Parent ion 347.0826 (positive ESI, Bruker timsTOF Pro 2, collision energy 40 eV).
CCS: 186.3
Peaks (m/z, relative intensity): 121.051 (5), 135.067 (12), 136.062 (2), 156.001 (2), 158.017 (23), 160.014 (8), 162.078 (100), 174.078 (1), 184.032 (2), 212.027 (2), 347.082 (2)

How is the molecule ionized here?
[M+H]+
Give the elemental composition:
C15H12ClFN6O
Elucidated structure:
c1c(N2CCC(Nc3ncnc4[nH]ncc34)C2=O)ccc(F)c1Cl
